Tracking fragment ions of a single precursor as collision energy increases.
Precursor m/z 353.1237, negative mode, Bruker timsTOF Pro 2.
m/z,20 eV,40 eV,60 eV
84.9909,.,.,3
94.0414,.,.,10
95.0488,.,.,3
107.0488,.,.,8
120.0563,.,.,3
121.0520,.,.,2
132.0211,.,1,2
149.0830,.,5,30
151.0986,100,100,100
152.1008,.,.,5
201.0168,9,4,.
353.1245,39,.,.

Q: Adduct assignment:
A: [M-H]-
Q: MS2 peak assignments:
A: 151.0986 C7H11N4-, 149.0830 C7H9N4-
Q: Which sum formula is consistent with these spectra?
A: C16H17F3N4O2
Q: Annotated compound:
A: 1-[4-(4H-1,2,4-triazol-3-yl)piperidin-1-yl]-2-[4-(trifluoromethoxy)phenyl]ethan-1-one
Q: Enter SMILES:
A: O=C(Cc1ccc(OC(F)(F)F)cc1)N1CCC(c2nnc[nH]2)CC1
